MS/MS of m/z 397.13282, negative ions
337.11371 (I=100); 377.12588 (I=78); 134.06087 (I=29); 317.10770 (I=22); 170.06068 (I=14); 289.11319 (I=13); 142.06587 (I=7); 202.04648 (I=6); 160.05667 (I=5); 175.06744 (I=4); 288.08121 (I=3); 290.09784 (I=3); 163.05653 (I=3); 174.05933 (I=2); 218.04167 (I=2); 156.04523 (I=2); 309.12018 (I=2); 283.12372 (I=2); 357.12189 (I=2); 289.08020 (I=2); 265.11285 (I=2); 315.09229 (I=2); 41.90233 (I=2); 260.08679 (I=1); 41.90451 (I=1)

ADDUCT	[M-H]-
NEUTRAL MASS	398.1418
FORMULA	C20H19F5N2O
FRAGMENTS	377.12588 C20H17F4N2O-; 337.11371 C20H15F2N2O-; 134.06087 C8H8NO-
CLASS	Tryptamines and derivatives
GROUPS	secondary amine; benzene ring; indole; aryl fluoride
SMILES	Fc1ccc2c(CCNCc3cccc(OCC(F)(F)C(F)F)c3)c[nH]c2c1
NAME	Idalopirdine
INSTRUMENT	Orbitrap ID-X
COLLISION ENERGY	30% (normalized)
